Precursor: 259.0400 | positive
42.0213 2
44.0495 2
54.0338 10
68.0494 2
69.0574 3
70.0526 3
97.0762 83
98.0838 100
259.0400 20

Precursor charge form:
[M+H]+
Deduce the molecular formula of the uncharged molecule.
C11H12Cl2N2O
What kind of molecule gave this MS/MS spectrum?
Benzenoids > Benzene and substituted derivatives > Halobenzenes
Which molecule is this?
Lofexidine
Give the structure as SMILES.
CC(Oc1c(Cl)cccc1Cl)C1=NCCN1
Instrument:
Orbitrap ID-X, MSn scans merged into one pseudo-MS2
CE:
merged NCE 20/30/40/60
